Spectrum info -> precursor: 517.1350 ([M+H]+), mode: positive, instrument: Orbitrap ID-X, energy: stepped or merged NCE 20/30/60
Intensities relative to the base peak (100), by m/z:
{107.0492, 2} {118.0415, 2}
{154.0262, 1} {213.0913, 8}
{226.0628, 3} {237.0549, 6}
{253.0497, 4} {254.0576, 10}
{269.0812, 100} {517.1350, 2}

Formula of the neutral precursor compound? C25H24O12
Functional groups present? carboxylic acid, ester, alcohol, methoxy, glycoside, benzene ring
Top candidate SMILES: COc1ccc(-c2coc3cc(OC4OC(COC(=O)CC(=O)O)C(O)C(O)C4O)ccc3c2=O)cc1
Reported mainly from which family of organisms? Fabaceae
